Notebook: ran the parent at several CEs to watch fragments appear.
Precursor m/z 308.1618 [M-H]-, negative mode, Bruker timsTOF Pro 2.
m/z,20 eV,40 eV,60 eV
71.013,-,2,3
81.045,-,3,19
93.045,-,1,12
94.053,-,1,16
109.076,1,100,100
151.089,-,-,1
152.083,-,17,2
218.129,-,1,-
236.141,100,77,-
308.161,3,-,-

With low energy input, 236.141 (C12H18N3O2-) is the prominent product ion; with high energy input, 109.076 (C6H9N2-) is.
Exercise: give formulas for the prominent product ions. 236.141 C12H18N3O2-; 152.083 C7H10N3O-; 109.076 C6H9N2-; 93.045 C5H5N2-. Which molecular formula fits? C15H23N3O4. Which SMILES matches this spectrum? c1(C(C)C)cc(C(=O)N(CCC(=O)O)CC2CCCO2)n[nH]1.
